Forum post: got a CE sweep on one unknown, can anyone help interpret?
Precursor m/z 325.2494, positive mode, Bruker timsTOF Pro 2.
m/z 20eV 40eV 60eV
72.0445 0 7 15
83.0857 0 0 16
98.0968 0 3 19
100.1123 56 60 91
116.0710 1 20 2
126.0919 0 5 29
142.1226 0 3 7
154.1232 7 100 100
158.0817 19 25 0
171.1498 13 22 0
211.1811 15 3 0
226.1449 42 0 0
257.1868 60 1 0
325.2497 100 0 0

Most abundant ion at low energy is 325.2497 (C18H33N2O3+); at high energy it is 154.1232 (C9H16NO+).
1. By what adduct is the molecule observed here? [M+H]+
2. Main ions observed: 257.1868 C13H25N2O3+, 226.1449 C12H20NO3+, 211.1811 C12H23N2O+, 171.1498 C9H19N2O+, 158.0817 C7H12NO3+, 154.1232 C9H16NO+, 126.0919 C7H12NO+, 116.0710 C5H10NO2+
3. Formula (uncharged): C18H32N2O3
4. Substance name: N-[3-(azepan-1-yl)-3-oxopropyl]-2-(cyclopentyloxy)butanamide
5. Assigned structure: CCC(OC1CCCC1)C(=O)NCCC(=O)N1CCCCCC1
